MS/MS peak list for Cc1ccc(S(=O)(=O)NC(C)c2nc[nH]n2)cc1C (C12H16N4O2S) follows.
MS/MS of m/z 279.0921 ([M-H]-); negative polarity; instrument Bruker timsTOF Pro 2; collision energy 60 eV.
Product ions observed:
[78.9739]=1000 [HNO2S-],
[120.0821]=956,
[79.9816]=647 [H2NO2S-],
[94.0413]=205 [C4H4N3-],
[61.9721]=180 [NOS-],
[77.9660]=166 [NO2S-],
[118.0669]=163,
[121.0661]=148
CCS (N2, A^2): 161.8
